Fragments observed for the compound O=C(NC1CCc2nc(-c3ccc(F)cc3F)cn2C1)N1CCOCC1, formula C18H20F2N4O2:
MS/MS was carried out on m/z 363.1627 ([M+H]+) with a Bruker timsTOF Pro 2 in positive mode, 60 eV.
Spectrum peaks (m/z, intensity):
127.036 22
139.036 18
154.047 34
193.058 62 C10H7F2N2+
194.065 78 C10H8F2N2+
207.073 19 C11H9F2N2+
233.089 93 C13H11F2N2+
276.094 100 C14H12F2N3O+
